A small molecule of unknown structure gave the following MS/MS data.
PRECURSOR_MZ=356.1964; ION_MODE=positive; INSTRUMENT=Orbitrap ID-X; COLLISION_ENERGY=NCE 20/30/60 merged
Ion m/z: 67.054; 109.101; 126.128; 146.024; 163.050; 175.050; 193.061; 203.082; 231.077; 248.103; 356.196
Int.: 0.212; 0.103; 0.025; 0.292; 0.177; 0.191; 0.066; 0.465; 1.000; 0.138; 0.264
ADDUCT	[M+H]+
NEUTRAL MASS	355.1896
PRECURSOR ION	C20H26N3O3+
FRAGMENTS	231.077 C12H11N2O3+, 203.082 C11H11N2O2+, 146.024 C8H4NO2+
FORMULA	C20H25N3O3
RDBE	10
GROUPS	amide; benzene ring; pyrimidine
SMILES	O=C(CCCn1c(=O)[nH]c2ccccc2c1=O)NCCC1=CCCCC1
